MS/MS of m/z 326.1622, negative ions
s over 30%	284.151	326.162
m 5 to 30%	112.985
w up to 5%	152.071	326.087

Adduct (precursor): [M-H]-. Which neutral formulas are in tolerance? C17H21N5O2 (-0.1 ppm), C9H25N7O4S (+1.8 ppm), C12H21F4N5O (+3.8 ppm); 14 CHNOPSFCl formulas within 5 ppm. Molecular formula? C17H21N5O2. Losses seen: C2H2O (ketene) to 284.151. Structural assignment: c1(CNC(=O)C2CCCCN2C(C)=O)cccc(-n2cncn2)c1. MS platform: Orbitrap ID-X. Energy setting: 20% (normalized).
